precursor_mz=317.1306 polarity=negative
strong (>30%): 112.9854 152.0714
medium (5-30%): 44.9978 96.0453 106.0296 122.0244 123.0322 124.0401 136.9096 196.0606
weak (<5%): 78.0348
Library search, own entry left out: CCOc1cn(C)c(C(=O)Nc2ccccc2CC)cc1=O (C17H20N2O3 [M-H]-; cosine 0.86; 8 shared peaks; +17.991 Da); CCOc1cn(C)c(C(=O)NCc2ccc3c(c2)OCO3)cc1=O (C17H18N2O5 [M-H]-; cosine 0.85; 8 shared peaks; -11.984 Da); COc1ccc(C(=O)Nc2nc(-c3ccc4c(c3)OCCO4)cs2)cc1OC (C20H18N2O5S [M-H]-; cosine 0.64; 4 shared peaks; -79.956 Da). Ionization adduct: [M-H]-. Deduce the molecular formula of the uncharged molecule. C17H19FN2O3. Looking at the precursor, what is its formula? C17H18FN2O3-. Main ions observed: 152.0714 C8H10NO2-, 124.0401 C6H6NO2-, 123.0322 C6H5NO2-, 122.0244 C6H4NO2-, 106.0296 C6H4NO-, 96.0453 C5H6NO-, 78.0348 C5H4N-. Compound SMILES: c1c(C(=O)NCCc2ccc(F)cc2)n(C)cc(OCC)c1=O. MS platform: Orbitrap ID-X. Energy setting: NCE 30.
